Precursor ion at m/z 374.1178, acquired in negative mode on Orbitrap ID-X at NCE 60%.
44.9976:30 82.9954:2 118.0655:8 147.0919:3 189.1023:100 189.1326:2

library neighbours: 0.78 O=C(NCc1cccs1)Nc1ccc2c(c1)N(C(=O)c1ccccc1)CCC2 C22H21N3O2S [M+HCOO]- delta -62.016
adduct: [M+HCOO]-
formula: C17H19N3O2S
groups: amide, urea, benzene ring, thiophene
smiles: CC(=O)N1CCc2ccc(NC(=O)NCc3cccs3)cc2C1
